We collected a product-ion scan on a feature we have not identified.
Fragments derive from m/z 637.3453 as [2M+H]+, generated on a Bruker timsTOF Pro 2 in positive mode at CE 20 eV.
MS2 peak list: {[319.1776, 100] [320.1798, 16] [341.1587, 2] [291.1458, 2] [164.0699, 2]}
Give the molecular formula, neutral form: C16H22N4O3
Structural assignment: CCOc1nccc(C)c1C(=O)N1CCC2C(C1)NC(=O)N2C
